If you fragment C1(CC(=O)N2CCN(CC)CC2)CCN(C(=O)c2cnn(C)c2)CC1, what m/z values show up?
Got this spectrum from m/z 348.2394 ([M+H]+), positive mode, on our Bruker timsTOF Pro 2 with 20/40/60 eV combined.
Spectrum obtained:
mz,intensity,formula
109.0399,100,C5H5N2O+
348.2405,50,C18H30N5O2+
115.1234,8,C6H15N2+
266.1864,7,C14H24N3O2+
222.1974,6,C13H24N3+
236.1400,3,C12H18N3O2+
Collision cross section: 177.8
